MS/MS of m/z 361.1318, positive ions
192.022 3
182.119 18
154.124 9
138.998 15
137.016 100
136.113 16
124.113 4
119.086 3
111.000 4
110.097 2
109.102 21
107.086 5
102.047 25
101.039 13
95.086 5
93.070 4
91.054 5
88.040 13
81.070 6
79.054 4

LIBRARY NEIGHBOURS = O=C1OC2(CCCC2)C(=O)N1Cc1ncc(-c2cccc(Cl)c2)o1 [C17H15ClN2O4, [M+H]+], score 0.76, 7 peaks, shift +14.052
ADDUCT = [M+H]+
FORMULA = C19H21ClN2O3
FRAGMENTS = 182.119 C10H16NO2+; 154.124 C9H16NO+; 136.113 C9H14N+; 109.102 C8H13+; 88.040 C3H6NO2+
SMILES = O=C(O)C1CC2CCCCC2N1Cc1ncc(-c2cccc(Cl)c2)o1
INSTRUMENT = Bruker timsTOF Pro 2
COLLISION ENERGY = 60 eV
CCS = 188.7
